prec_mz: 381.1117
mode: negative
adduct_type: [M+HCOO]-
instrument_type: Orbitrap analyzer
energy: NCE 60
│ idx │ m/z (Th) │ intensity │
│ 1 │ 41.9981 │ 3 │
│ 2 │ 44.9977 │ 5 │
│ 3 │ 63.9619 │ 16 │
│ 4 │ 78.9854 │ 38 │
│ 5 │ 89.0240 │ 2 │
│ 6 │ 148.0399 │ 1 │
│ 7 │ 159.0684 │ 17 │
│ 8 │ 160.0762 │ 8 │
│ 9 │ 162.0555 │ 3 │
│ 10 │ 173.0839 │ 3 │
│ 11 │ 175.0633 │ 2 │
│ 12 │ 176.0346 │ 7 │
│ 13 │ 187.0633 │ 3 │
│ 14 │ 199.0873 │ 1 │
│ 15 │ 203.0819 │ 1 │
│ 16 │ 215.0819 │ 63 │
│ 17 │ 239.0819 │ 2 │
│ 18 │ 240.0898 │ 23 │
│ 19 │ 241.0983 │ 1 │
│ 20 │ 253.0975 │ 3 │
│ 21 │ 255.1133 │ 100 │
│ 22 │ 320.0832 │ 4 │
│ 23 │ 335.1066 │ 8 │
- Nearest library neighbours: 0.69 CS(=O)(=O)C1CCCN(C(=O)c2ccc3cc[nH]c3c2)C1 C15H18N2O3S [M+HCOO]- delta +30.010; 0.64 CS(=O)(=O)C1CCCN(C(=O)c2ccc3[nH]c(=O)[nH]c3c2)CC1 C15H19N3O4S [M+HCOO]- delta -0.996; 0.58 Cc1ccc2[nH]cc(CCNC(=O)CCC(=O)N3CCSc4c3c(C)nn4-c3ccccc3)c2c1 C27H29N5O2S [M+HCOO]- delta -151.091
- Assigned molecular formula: C16H20N2O4S
- Deduced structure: C1CC(S(C)(=O)=O)CN1C(=O)c1ccc2c(c1)C(C)(C)C(=O)N2
